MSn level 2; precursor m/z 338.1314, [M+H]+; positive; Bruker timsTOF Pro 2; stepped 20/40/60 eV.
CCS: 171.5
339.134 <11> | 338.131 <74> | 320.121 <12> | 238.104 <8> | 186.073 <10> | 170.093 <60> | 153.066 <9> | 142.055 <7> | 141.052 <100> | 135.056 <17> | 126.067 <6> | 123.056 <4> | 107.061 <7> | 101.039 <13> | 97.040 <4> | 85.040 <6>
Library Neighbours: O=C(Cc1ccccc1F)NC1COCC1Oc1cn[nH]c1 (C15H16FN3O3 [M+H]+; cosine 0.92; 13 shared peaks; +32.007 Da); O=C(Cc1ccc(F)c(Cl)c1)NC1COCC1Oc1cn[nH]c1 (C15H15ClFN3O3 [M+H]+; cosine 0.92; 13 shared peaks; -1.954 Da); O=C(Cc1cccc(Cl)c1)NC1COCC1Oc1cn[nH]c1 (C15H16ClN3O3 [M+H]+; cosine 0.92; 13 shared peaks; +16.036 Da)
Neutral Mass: 337.1238
Formula: C16H17F2N3O3
Fragments: 320.121 C16H16F2N3O2+, 186.073 C9H10F2NO+, 141.052 C8H7F2+
Neutral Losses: H2O (water) to 320.121
Smiles: C1(Oc2cn[nH]c2)COCC1NC(=O)Cc1cc(F)c(C)cc1F
